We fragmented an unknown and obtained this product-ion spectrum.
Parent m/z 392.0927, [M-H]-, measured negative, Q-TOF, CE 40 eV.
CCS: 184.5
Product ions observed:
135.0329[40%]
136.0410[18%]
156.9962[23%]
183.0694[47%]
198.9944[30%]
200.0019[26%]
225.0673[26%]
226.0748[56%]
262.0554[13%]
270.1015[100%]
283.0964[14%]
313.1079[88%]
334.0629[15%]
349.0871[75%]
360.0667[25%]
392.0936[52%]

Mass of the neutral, [M-H]- basis: 392.0927 + 1.0073 = 393.1000 Da
The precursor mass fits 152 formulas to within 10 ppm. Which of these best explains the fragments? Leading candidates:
C16H17FN5O4P -0.6 ppm, 100%
C17H19N3O6S +1.3 ppm, 100%
C10H16F5N7O2S -1.7 ppm, 100%
Equal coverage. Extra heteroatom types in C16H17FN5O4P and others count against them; C17H19N3O6S stands (+1.3 ppm, RDBE 10).
Fragment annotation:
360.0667 C16H14N3O5S-, loss of methanol (CH4O)
349.0871 C16H17N2O5S-, loss of isocyanic acid (CHNO)
334.0629 C15H14N2O5S-, loss of C2H4NO
200.0019 C7H6NO4S-, loss of C10H12N2O2
198.9944 C7H5NO4S-, loss of C10H13N2O2
136.0410 C7H6NO2-, loss of C10H12N2O4S
135.0329 C7H5NO2-, loss of C10H13N2O4S
Substructures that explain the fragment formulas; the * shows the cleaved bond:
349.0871 *c1cc(S(=O)(=O)Nc2ccccc2C(=O)NCCO)ccc1OC
334.0629 *C(=O)c1ccccc1NS(=O)(=O)c1ccc(OC)c(C(N)=O)c1
200.0019 *Oc1ccc(S(*)(=O)=O)cc1C(N)=O
198.9944 *Oc1ccc(S(*)(=O)=O)cc1C(N)=O
Compound: COc1ccc(S(=O)(=O)Nc2ccccc2C(=O)NCCO)cc1C(N)=O; Formula: C17H19N3O6S
